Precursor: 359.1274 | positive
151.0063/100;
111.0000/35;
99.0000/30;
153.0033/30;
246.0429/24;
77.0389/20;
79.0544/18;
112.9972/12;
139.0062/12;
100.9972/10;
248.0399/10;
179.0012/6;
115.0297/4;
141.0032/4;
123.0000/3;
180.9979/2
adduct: [M+H]+
neutral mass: 358.1197
formula: C18H19ClN4O2
fragments: 246.0429 C12H9ClN3O+, 111.0000 C6H4Cl+, 79.0544 C6H7+, 77.0389 C6H5+
smiles: O=C(NC1C=CC(CO)C1)c1nc(C2CC2)n(-c2ccccc2Cl)n1
instrument: Bruker timsTOF Pro 2
collision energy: 60 eV
ccs: 186.8
